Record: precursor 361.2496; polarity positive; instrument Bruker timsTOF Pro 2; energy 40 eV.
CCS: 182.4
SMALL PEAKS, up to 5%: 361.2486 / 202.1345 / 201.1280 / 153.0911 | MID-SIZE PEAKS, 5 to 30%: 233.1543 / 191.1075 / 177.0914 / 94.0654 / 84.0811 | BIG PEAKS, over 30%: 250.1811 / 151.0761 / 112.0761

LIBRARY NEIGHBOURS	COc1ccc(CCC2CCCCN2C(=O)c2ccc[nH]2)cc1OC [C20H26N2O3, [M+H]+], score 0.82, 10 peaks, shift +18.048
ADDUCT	[M+H]+
CANDIDATE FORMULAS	C21H32N2O3 (+2.9 ppm), C19H29FN6 (-4.0 ppm), C15H33N6O2P (+5.7 ppm), C14H29FN8O2 (+7.1 ppm), C16H30F2N6O (-7.2 ppm); 20 CHNOPSFCl formulas within 10 ppm
FORMULA	C21H32N2O3
DIAGNOSTIC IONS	84.0811 = tetrahydropyridinium (piperidine type)
SMILES	C1CC(C(=O)N2CCCCC2CCc2ccc(OC)c(OC)c2)CCN1
